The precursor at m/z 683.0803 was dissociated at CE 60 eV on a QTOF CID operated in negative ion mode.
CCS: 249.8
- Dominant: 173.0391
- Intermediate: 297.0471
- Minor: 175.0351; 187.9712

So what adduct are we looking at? [2M-H]-
What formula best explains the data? C14H15ClN2O4S
Q: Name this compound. 3-chloro-5-[(3-cyanopiperidin-1-yl)sulfonyl]-2-methylbenzoic acid
Annotation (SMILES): Cc1c(Cl)cc(S(=O)(=O)N2CCCC(C#N)C2)cc1C(=O)O
